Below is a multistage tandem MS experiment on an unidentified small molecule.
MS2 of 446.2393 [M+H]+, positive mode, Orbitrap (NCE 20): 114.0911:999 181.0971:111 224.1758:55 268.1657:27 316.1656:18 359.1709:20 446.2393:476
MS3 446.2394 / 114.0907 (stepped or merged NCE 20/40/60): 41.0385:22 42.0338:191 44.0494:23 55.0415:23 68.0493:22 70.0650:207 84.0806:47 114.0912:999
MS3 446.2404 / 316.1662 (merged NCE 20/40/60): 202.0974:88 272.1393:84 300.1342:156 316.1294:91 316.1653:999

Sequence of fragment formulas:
C22H32N5O5+, minus C16H20N4O4 gives C6H12NO+
formula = C22H31N5O5
name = 1-[3-(3,4-DIMETHOXYPHENYL)-1,2,4-OXADIAZOL-5-YL]-N-[2-(MORPHOLIN-4-YL)ETHYL]PIPERIDINE-4-CARBOXAMIDE
smiles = COc1ccc(-c2noc(N3CCC(C(=O)NCCN4CCOCC4)CC3)n2)cc1OC
